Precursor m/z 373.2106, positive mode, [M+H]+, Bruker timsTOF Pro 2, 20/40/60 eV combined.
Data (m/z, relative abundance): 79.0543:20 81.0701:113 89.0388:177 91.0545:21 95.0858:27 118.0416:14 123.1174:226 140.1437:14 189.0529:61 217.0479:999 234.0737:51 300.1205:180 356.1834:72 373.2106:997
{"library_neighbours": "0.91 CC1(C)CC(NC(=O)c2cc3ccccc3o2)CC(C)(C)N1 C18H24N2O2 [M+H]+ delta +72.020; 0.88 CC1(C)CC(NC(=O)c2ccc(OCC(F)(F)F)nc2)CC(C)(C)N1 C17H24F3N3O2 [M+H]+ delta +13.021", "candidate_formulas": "C11H30Cl2N10 (+0.3 ppm), C15H29N6O3P (-1.5 ppm), C19H27F3N2O2 (+2.3 ppm); 57 CHNOPSFCl formulas within 10 ppm", "formula": "C19H27F3N2O2", "fragments": "300.1205 C15H17F3NO2+; 217.0479 C10H8F3O2+; 123.1174 C9H15+; 89.0388 C7H5+; 81.0701 C6H9+", "smiles": "CC1(C)CC(NC(=O)c2ccc(COCC(F)(F)F)cc2)CC(C)(C)N1", "name": "N-(2,2,6,6-tetramethylpiperidin-4-yl)-4-[(2,2,2-trifluoroethoxy)methyl]benzamide"}
